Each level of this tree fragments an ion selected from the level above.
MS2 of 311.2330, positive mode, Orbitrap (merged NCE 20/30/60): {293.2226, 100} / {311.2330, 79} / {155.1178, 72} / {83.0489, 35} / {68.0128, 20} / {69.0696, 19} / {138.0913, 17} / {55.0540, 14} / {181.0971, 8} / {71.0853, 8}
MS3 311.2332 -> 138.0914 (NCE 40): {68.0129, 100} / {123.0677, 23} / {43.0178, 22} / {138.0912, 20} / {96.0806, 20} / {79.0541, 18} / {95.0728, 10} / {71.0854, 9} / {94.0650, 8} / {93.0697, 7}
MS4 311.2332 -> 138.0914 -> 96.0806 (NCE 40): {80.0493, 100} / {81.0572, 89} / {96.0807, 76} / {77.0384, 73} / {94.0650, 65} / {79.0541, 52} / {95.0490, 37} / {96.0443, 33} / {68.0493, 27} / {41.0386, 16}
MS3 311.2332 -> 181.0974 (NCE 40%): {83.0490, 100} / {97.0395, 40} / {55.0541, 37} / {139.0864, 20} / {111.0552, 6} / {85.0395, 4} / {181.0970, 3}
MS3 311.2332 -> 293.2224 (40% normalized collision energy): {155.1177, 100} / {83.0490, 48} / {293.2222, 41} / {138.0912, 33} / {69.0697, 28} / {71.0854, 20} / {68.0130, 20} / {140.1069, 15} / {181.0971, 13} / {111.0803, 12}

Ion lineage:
C17H31N2O3+ -(C9H19NO2)-> C8H12NO+ -(C2H2O)-> C6H10N+
C17H31N2O3+ -(C8H18O)-> C9H13N2O2+
C17H31N2O3+ -(H2O)-> C17H29N2O2+
ADDUCT	[M+H]+
FORMULA	C17H30N2O3
SMILES	CCCCCC(O)CCC(=O)NNC1=CC(=O)CC(C)(C)C1
